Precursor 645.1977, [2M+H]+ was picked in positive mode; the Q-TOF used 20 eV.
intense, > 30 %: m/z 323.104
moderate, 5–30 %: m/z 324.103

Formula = C13H17F3N2O2S
